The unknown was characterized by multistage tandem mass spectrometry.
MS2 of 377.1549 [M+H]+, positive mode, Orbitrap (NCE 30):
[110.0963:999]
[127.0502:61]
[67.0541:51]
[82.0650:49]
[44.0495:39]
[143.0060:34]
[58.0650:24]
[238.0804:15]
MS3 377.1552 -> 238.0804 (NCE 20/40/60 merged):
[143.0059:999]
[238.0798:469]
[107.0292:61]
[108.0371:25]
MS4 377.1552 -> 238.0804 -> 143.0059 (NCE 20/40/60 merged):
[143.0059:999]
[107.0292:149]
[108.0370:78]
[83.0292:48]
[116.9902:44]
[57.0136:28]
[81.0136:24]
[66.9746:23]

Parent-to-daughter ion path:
C19H23ClFN4O+ -(C6H9N3O)-> C13H14ClFN+ -(C6H9N)-> C7H5ClF+
{"formula": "C19H22ClFN4O", "class": "Carboxylic acid derivatives", "smiles": "CN1CC2C(C1)C2CN(Cc1ccc(F)c(Cl)c1)C(=O)c1cn(C)cn1"}
